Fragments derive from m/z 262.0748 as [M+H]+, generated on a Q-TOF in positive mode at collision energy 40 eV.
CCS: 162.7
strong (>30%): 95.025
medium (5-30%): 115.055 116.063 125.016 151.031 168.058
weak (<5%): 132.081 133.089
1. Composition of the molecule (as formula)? C13H12ClN3O
2. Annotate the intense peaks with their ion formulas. 168.058 C9H11ClN+, 151.031 C9H8Cl+, 116.063 C9H8+, 115.055 C9H7+, 95.025 C4H3N2O+
3. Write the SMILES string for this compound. O=C(NC1CC1c1cccc(Cl)c1)c1cc[nH]n1
